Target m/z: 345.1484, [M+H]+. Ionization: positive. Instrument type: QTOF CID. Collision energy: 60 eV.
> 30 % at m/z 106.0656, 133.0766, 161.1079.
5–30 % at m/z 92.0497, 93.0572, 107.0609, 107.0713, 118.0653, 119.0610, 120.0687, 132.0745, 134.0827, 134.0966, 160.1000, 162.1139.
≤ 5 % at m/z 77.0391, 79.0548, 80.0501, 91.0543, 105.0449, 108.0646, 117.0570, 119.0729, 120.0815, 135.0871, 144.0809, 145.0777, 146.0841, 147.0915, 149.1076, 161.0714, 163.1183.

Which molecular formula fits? C18H21ClN4O
Deduced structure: CC(=O)Nc1cc(NCc2ccc(N3CCCC3)nc2)ccc1Cl
